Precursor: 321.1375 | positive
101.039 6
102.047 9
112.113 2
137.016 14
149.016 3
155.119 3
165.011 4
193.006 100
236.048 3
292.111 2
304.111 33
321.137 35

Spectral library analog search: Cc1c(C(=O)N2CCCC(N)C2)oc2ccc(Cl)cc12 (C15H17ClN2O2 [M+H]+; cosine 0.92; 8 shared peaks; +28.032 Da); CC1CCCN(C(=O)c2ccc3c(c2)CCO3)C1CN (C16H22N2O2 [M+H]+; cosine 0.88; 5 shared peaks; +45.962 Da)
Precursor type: [M+H]+
What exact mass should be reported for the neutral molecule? 320.1292
Possible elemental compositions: C16H26Cl2O2 (-2.4 ppm), C17H21ClN2O2 (+3.3 ppm), C9H22F2N4O4S (-8.6 ppm); 49 CHNOPSFCl formulas within 10 ppm
Which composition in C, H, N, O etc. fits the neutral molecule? C17H21ClN2O2
Groups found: amide; primary amine; benzene ring; piperidine; furan; aryl chloride
What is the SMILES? Cc1c(C(=O)N2CCCC(C(C)N)C2)oc2ccc(Cl)cc12
Instrument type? Bruker timsTOF Pro 2
Collision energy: 20/40/60 eV combined
Collision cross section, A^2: 180.4
